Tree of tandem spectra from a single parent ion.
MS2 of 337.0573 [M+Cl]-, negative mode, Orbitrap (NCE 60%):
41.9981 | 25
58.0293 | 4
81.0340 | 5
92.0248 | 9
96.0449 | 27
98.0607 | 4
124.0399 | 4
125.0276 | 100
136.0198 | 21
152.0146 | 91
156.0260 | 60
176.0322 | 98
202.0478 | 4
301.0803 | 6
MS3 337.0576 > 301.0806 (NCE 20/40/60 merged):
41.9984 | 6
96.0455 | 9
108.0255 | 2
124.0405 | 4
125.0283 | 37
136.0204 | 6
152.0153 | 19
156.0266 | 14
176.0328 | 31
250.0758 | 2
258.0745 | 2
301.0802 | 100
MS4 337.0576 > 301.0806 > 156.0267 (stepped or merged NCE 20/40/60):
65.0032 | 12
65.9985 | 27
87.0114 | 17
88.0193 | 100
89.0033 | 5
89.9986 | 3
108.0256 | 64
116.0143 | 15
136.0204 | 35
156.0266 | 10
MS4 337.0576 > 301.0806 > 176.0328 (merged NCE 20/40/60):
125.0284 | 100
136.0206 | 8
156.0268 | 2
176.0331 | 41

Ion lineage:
C13H13ClF3N2O3- -(ClH)-> C13H12F3N2O3- -(C6H8FNO2)-> C7H4F2NO-
C13H13ClF3N2O3- -(ClH)-> C13H12F3N2O3- -(C6H7NO2)-> C7H5F3NO-
Formula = C13H13F3N2O3
Smiles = O=C1CCCC(C(=O)Nc2ccc(OC(F)F)c(F)c2)N1
